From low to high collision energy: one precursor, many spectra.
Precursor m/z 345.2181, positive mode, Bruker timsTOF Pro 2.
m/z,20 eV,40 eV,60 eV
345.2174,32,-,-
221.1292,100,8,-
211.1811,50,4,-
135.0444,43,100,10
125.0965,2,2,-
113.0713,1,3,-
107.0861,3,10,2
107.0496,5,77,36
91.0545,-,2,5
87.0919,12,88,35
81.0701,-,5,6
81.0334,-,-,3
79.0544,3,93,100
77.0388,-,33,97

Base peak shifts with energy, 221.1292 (C12H17N2O2+) first, then 79.0544 (C6H7+) at the top of the ramp.
1. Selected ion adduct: [M+H]+
2. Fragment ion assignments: 221.1292 C12H17N2O2+, 211.1811 C12H23N2O+, 135.0444 C8H7O2+, 107.0496 C7H7O+, 87.0919 C4H11N2+, 79.0544 C6H7+, 77.0388 C6H5+
3. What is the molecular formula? C20H28N2O3
4. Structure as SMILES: O=C(CCC1CCCC1)N1CCN(C(=O)C2CC2c2ccco2)CC1
